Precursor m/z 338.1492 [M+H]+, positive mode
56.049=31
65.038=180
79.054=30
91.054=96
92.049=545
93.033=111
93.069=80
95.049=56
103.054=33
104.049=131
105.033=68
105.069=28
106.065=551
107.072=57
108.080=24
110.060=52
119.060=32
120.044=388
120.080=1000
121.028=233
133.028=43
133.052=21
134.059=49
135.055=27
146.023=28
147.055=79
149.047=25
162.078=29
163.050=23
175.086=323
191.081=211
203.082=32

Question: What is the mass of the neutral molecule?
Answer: 337.1426
Question: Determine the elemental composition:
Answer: C19H19N3O3
Question: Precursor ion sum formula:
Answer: C19H20N3O3+
Question: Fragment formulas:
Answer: 120.080 C8H10N+; 106.065 C7H8N+; 92.049 C6H6N+
Question: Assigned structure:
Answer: CCc1nnc(-c2cccc(OCC(=O)Nc3ccccc3C)c2)o1
Question: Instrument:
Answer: Orbitrap ID-X
Question: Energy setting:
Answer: NCE 60
